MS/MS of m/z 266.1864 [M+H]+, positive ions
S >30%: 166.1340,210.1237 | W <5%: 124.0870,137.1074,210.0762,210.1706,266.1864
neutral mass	265.1790
formula	C14H23N3O2
fragments	210.1237 C10H16N3O2+, 166.1340 C9H16N3+, 137.1074 C8H13N2+
smiles	CC(C)c1n[nH]c2c1CN(C(=O)OC(C)(C)C)CC2
instrument	Orbitrap ID-X
collision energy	NCE 30%
